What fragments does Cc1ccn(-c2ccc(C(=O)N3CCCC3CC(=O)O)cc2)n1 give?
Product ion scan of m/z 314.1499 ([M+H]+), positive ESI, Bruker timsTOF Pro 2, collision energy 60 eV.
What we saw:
**high, > 30 %** 116.0504 [C8H6N+] 130.0659 [C9H8N+] 155.0614 [C10H7N2+] 157.0768 [C10H9N2+] 185.0716 [C11H9N2O+]
**mid, 5–30 %** 89.0399 [C7H5+] 90.0347 [C6H4N+] 103.0551 128.0503 [C9H6N+] 128.0629 129.0513 142.0535 [C9H6N2+] 156.0686 [C10H8N2+]
**low, ≤ 5 %** 77.0397 [C6H5+] 115.0421 [C8H5N+] 127.0553 140.0503 [C10H6N+]
Collision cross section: 178.6
